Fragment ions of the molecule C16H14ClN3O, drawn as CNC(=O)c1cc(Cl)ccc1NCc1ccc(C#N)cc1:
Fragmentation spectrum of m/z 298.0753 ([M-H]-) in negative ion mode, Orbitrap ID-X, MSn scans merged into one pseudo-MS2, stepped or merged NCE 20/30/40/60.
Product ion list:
102.035 / 64 [C7H4N-] | 111.001 / 4 [C6H4Cl-] | 126.011 / 10 [C6H5ClN-] | 135.996 / 4 [C7H3ClN-] | 146.024 / 3 | 167.038 / 2 [C8H8ClN2-] | 168.022 / 11 [C8H7ClNO-] | 193.017 / 11 | 195.033 / 18 [C9H8ClN2O-] | 205.077 / 4 [C14H9N2-] | 241.054 / 42 [C14H10ClN2-] | 255.033 / 4 [C14H8ClN2O-] | 267.033 / 3 [C15H8ClN2O-] | 298.075 / 100 [C16H13ClN3O-]
